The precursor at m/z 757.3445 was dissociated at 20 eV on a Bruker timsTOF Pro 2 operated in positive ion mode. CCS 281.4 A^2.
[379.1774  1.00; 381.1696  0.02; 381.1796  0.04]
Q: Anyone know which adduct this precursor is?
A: [2M+H]+
Q: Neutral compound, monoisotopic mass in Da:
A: 378.1692
Q: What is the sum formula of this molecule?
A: C21H22N4O3
Q: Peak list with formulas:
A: 379.1774 C21H23N4O3+
